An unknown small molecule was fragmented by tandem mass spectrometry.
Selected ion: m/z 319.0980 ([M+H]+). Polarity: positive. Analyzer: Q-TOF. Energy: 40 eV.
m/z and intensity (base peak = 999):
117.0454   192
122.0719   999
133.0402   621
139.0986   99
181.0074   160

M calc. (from [M+H]+): 319.0980 - 1.0073 = 318.0907 Da
Taking C13H14N6O2S from the 74 candidates at 10 ppm (+2.6 ppm error, RDBE 10).
Taking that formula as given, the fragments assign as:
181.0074 C7H5N2O2S+, loss of C6H10N4
139.0986 C6H11N4+, loss of C7H4N2O2S
122.0719 C6H8N3+, loss of C7H7N3O2S
117.0454 C7H5N2+, loss of C6H10N4O2S
Fragment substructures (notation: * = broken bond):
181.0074 *S(=O)(=O)c1c[nH]c2ncccc12
139.0986 *NC1CCCn2ncnc21
122.0719 *C1CCCn2ncnc21
117.0454 *c1c[nH]c2ncccc12
Correct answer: O=S(=O)(NC1CCCn2ncnc21)c1c[nH]c2ncccc12 with formula C13H14N6O2S
